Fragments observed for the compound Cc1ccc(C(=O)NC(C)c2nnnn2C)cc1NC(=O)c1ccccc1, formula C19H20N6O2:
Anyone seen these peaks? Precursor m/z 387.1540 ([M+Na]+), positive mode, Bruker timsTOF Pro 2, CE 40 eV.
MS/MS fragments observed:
95.0864	2
175.0692	2
210.0919	3
233.0803	20
238.0887	5
261.1076	2
261.1165	3
303.1104	100
CCS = 194.5
